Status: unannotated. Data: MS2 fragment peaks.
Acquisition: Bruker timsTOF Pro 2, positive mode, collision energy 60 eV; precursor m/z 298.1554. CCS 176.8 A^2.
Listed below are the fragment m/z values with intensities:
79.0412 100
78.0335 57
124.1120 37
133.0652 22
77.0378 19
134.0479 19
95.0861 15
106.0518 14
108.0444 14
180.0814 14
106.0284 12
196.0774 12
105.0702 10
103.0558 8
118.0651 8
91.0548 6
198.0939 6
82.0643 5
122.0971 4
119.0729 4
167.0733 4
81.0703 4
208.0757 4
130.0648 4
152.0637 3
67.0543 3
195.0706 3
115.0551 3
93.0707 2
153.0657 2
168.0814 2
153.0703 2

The [M+H]+ assignment implies a neutral mass of 298.1554 - 1.0073 = 297.1481 Da.
Candidate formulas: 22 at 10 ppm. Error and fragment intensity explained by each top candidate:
C10H19N9S -1.0 ppm, 93%
C17H19N3O2 +1.3 ppm, 100%
C14H20FN3O3 -2.5 ppm, 94%
C10H16FN9O +6.5 ppm, 99%
Preferred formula C17H19N3O2 -- +1.3 ppm, RDBE 10, strongest fragment support.
Fragment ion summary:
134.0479 C7H6N2O+, loss of C10H14NO
133.0652 C9H9O+, loss of C8H11N3O
108.0444 C6H6NO+, loss of C11H14N2O
106.0518 C6H6N2+, loss of C11H14NO2
79.0412 C5H5N+, loss of C12H15N2O2
78.0335 C5H4N+, loss of C12H16N2O2
77.0378 C6H5+, loss of C11H15N3O2; phenyl
Substructures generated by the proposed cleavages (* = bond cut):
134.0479 *C(*)NC(=O)c1cccnc1
133.0652 *C(=O)C(*)Cc1ccccc1
108.0444 *C(=O)c1cccnc1
79.0412 *c1cccnc1
Our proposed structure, CN(C)C(=O)C(Cc1ccccc1)NC(=O)c1cccnc1, matches the formula C17H19N3O2.
